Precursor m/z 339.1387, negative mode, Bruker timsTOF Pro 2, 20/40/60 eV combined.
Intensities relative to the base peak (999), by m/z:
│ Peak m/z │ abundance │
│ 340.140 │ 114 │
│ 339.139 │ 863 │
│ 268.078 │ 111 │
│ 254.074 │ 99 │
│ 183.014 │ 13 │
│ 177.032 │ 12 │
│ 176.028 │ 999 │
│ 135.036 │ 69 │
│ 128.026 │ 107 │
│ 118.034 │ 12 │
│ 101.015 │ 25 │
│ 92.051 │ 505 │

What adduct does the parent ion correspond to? [M-H]-. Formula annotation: C17H17FN6O. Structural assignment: CC(C)n1nnnc1-c1ccc(NC(=O)Cc2cccnc2)cc1F.
